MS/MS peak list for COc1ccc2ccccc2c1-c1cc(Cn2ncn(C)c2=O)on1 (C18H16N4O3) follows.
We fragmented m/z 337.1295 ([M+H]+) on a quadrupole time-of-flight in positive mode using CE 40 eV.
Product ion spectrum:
strong (>30%): 112.051 [C4H6N3O+] 126.067 182.060 [C12H8NO+] 192.082 [C14H10N+] 195.070 208.065 210.095 [C14H12NO+] 236.060
medium (5-30%): 79.031 152.067 167.069 167.073 [C12H9N+] 168.083 [C12H10N+] 181.088 [C13H11N+] 194.063 [C13H8NO+] 206.059 208.079 [C14H10NO+] 210.056 [C13H8NO2+] 224.072 [C14H10NO2+]
Ion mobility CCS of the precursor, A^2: 179.3
